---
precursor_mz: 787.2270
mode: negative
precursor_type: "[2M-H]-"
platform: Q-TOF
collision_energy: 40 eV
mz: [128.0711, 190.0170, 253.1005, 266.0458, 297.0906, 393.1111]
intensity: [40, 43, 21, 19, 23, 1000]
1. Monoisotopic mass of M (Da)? 394.1174
2. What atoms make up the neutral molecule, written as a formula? C16H21F3N2O4S
3. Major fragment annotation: 128.0711 C6H10NO2-
4. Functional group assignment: carboxylic acid, sulfonamide, benzene ring, piperidine, trifluoromethyl
5. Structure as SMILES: O=C(O)C1CCN(S(=O)(=O)N(CCC(F)(F)F)Cc2ccccc2)CC1
6. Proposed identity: 1-[benzyl(3,3,3-trifluoropropyl)sulfamoyl]piperidine-4-carboxylic acid
